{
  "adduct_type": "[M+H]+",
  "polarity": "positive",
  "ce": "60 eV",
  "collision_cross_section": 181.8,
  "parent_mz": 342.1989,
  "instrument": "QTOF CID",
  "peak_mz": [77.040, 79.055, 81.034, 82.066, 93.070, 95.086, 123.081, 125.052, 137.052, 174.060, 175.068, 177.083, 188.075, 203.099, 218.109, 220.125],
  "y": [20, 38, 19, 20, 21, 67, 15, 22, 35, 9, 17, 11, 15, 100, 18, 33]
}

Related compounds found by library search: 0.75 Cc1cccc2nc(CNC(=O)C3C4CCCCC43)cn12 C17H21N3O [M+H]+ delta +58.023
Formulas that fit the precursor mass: C22H28ClN (+1.7 ppm), C20H27N3S (-2.8 ppm), C20H24FN3O (+3.8 ppm); 29 CHNOPSFCl formulas within 10 ppm
So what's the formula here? C20H24FN3O
Give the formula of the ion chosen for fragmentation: C20H25FN3O+
Please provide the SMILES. O=C(C1C2CCCCC21)N1CCC(c2nc3c(F)cccc3[nH]2)CC1
